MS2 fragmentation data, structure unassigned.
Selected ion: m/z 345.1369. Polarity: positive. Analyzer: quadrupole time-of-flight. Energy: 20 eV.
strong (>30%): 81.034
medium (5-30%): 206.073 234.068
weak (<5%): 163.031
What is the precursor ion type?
[M+H]+
From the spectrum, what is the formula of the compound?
C17H17FN4O3
What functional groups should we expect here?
urea; benzene ring; furan; aryl fluoride
Resolved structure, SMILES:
CC(NC(=O)N(C)Cc1ccco1)c1nc(-c2ccc(F)cc2)no1
Chemical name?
1-{1-[3-(4-fluorophenyl)-1,2,4-oxadiazol-5-yl]ethyl}-3-[(furan-2-yl)methyl]-3-methylurea
